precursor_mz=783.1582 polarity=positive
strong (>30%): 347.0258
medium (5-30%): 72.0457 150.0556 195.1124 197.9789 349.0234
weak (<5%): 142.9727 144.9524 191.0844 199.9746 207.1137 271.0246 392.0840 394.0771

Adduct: [2M+H]+
Which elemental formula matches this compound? C18H18ClN3O3S
Peak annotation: 207.1137 C11H15N2O2+, 150.0556 C8H8NO2+, 72.0457 C3H6NO+
Suggested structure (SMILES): COc1ccc(C(=O)N(C)C)cc1NCc1cnoc1-c1ccc(Cl)s1
Putative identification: 3-({[5-(5-chlorothiophen-2-yl)-1,2-oxazol-4-yl]methyl}amino)-4-methoxy-N,N-dimethylbenzamide
Instrument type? Bruker timsTOF Pro 2
CE: 60 eV
Collision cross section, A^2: 256.0
